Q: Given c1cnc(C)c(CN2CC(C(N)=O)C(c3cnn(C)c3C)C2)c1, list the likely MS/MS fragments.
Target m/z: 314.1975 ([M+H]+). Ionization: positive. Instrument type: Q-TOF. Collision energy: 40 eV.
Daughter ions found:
strong (>30%): 106.066 108.081
medium (5-30%): 77.039 79.055 93.058 109.078 150.103 163.087
weak (<5%): 138.103 162.103 209.141
